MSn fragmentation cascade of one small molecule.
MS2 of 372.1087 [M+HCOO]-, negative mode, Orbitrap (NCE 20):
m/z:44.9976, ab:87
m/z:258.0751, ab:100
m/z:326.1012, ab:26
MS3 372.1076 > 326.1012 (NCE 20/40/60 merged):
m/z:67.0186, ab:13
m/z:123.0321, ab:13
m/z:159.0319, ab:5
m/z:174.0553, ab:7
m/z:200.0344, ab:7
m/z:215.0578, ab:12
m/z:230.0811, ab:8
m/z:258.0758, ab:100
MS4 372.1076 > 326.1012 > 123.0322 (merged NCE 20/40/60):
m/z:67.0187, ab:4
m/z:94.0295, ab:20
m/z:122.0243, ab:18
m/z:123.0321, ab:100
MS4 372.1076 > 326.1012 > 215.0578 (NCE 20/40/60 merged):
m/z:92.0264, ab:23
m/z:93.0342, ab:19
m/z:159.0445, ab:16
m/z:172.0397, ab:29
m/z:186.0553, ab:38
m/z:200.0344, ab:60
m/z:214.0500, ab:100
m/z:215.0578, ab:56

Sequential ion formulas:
C19H18NO7- -(CH2O2)-> C18H16NO5- -(C12H11O3)-> C6H5NO2-
C19H18NO7- -(CH2O2)-> C18H16NO5- -(C6H7O2)-> C12H9NO3-
{"formula": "C18H17NO5", "smiles": "COc1ccc(C(=O)NCC(O)(c2ccoc2)c2ccco2)cc1"}
